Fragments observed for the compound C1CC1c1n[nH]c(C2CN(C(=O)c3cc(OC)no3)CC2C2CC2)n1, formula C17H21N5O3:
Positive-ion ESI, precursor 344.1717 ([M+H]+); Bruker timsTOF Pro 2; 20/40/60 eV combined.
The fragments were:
mz_values: [110.0730, 126.0193, 160.0880, 174.1028, 189.1183, 190.1347, 202.1348, 344.1732]
intensity_values: [6, 16, 5, 6, 4, 13, 12, 100]
annotation: ["C5H8N3+", "C5H4NO3+", "C9H10N3+", "C10H12N3+", null, "C11H16N3+", "C12H16N3+", "C17H22N5O3+"]
